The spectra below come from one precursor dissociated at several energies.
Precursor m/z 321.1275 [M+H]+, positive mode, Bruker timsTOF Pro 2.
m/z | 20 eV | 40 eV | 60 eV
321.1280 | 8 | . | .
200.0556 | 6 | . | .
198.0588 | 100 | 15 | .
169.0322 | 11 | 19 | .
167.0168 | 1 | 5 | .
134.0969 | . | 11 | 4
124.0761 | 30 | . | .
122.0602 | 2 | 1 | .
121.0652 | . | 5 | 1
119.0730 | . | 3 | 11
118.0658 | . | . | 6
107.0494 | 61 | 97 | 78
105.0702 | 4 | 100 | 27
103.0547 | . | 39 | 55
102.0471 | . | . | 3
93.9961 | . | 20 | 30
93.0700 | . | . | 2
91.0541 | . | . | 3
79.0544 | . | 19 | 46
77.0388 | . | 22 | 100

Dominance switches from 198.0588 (C9H12NO2S+) to 77.0388 (C6H5+) across the collision energy range.
1. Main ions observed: 198.0588 C9H12NO2S+, 169.0322 C8H9O2S+, 134.0969 C9H12N+, 124.0761 C7H10NO+, 119.0730 C8H9N+, 107.0494 C7H7O+, 105.0702 C8H9+, 103.0547 C8H7+
2. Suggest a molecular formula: C16H20N2O3S
3. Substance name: 3-(1-{[(3-hydroxyphenyl)methyl]amino}ethyl)-N-methylbenzene-1-sulfonamide
4. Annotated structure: CNS(=O)(=O)c1cccc(C(C)NCc2cccc(O)c2)c1
